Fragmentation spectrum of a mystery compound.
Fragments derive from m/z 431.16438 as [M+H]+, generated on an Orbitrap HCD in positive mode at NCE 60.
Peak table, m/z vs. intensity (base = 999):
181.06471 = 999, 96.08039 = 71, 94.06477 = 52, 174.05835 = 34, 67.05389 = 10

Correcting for [M+H]+, the parent compound comes out at 431.16438 - 1.0073 = 430.1571 Da.
Formula: C22H26N2O5S, +2.0 ppm, RDBE 11 (one of 102 candidates at 5 ppm).
Key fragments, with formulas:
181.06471 C13H9O+, loss of C9H18N2O4S
174.05835 C7H12NO2S+, loss of C15H15NO3
96.08039 C6H10N+, loss of C16H17NO5S
94.06477 C6H8N+, loss of C16H19NO5S
Structural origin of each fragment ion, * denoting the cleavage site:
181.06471 *C1c2ccccc2Oc2ccccc21
174.05835 *CC1(*)CCN(S(C)(=O)=O)CC1
Structure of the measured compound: N-[(1-methanesulfonyl-4-methoxypiperidin-4-yl)methyl]-9H-xanthene-9-carboxamide, C22H26N2O5S, COC1(CNC(=O)C2c3ccccc3Oc3ccccc32)CCN(S(C)(=O)=O)CC1.
